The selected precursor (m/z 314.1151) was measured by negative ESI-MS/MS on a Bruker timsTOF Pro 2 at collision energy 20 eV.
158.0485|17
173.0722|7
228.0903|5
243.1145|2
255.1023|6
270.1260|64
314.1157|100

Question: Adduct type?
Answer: [M-H]-
Question: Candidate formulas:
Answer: C11H20F3N3O2S (-1.4 ppm), C16H17N3O4 (+1.5 ppm), C15H22ClNO4 (-4.3 ppm), C14H22FN3S2 (-4.9 ppm); 42 CHNOPSFCl formulas within 10 ppm
Question: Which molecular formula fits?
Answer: C16H17N3O4
Question: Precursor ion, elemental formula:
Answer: C16H16N3O4-
Question: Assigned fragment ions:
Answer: 270.1260 C15H16N3O2-, 228.0903 C13H12N2O2-, 173.0722 C10H9N2O-, 158.0485 C9H6N2O-
Question: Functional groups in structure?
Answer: carboxylic acid, amide, methoxy, benzene ring, pyrazole
Question: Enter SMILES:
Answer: COc1ccc(-n2ccc(CNC(=O)C3CC3C(=O)O)n2)cc1
